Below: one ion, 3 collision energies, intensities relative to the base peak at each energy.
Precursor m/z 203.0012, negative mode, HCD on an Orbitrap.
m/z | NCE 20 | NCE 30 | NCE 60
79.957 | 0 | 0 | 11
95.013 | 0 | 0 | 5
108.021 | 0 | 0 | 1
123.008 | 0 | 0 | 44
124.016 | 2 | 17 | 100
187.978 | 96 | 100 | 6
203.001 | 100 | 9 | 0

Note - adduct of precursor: [M-H]-. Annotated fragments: 187.978 C6H4O5S-; 79.957 O3S-. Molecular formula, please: C7H8O5S. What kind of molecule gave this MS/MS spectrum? Phenols / Methoxyphenols. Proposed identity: 4-hydroxy-3-methoxybenzenesulfonic acid. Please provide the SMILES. COc1cc(S(=O)(=O)O)ccc1O.
